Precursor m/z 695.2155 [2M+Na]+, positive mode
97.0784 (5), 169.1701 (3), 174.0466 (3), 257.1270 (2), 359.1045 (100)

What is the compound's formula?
C16H20N2O4S
Please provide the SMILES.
CC1CNCCN1C(=O)c1oc2ccccc2c1CS(C)(=O)=O
Name:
1-[3-(methanesulfonylmethyl)-1-benzofuran-2-carbonyl]-2-methylpiperazine
Which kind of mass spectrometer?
Bruker timsTOF Pro 2
CE:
20/40/60 eV combined
Collision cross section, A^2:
251.6
